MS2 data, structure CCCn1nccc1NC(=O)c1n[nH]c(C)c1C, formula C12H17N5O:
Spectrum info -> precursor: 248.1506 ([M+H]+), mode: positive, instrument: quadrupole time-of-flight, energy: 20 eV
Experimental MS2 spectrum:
>30%	123.0559, 248.1513, 126.1030
5-30%	206.1042, 188.0936
